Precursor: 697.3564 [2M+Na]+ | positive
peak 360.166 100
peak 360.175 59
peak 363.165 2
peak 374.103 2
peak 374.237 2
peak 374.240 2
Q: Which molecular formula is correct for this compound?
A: C17H27N3O2S
Q: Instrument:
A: Bruker timsTOF Pro 2
Q: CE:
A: 40 eV
Q: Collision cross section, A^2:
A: 260.4
